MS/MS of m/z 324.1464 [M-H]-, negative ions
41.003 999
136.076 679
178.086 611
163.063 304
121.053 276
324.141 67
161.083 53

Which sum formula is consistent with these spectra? C17H19N5O2
Exercise: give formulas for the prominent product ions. 161.083 C8H9N4-; 41.003 C2HO-
Resolved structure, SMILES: COc1ccc(NC(=O)CCNc2cnc3cnccn23)c(C)c1
Annotated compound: 3-({IMIDAZO[1,2-A]PYRAZIN-3-YL}AMINO)-N-(4-METHOXY-2-METHYLPHENYL)PROPANAMIDE
Instrument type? Orbitrap ID-X
CE: 30% (normalized)
